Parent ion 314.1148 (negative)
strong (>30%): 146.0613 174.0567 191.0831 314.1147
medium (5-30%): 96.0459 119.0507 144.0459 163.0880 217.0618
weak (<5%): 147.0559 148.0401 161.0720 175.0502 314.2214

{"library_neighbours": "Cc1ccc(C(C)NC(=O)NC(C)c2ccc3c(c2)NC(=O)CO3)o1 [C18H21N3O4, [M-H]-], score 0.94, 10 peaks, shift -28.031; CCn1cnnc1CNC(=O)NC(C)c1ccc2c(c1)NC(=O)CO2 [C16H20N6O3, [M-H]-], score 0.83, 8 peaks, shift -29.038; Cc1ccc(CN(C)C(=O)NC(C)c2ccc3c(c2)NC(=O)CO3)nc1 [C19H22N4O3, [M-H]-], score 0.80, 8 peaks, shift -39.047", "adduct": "[M-H]-", "formula": "C16H17N3O4", "name": "3-[(furan-2-yl)methyl]-1-[1-(3-oxo-3,4-dihydro-2H-1,4-benzoxazin-6-yl)ethyl]urea", "smiles": "c1ccc(CNC(=O)NC(C)c2ccc3c(c2)NC(=O)CO3)o1", "instrument": "Bruker timsTOF Pro 2", "collision_energy": "stepped 20/40/60 eV", "ccs": "173.6"}
